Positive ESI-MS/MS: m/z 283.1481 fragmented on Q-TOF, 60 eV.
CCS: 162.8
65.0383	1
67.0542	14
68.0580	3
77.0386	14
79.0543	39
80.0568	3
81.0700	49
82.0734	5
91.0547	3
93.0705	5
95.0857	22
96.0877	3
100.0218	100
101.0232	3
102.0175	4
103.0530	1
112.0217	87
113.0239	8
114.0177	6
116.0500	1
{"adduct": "[M+H]+", "neutral_mass": "282.1402", "formula": "C14H22N2O2S", "smiles": "CN(CCc1nccs1)C(=O)CC1CCCCC1O"}
